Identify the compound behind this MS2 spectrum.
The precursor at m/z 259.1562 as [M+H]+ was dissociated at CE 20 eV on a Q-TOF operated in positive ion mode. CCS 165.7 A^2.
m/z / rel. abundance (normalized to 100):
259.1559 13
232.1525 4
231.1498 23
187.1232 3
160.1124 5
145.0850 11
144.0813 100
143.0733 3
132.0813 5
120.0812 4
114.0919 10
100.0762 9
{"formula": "C14H18N4O", "smiles": "Cc1ccc(-n2cc(CN3CCOCC3)nn2)cc1"}
